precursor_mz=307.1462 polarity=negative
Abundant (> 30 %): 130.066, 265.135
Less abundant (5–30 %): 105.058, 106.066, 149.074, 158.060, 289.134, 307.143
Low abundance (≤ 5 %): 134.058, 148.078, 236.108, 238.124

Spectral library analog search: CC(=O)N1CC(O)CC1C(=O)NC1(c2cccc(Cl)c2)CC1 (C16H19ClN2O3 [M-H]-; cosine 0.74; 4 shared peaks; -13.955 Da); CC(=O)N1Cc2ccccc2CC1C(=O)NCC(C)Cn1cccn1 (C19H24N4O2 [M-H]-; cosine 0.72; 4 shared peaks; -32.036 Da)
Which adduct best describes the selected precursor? [M-H]-
Neutral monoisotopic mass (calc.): 308.1525
Anyone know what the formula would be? C19H20N2O2
Product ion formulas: 289.134 C19H17N2O-, 265.135 C17H17N2O-, 158.060 C10H8NO-, 149.074 C8H9N2O-, 148.078 C9H10NO-, 130.066 C9H8N-, 106.066 C7H8N-, 105.058 C7H7N-
Parent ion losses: H2O (water) to 289.134; C2H2O (ketene) to 265.135
Structural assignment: CC(=O)Nc1cc(C(=O)N2CCc3ccccc3C2)ccc1C
Instrument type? Bruker timsTOF Pro 2
Energy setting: 40 eV
CCS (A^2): 178.1
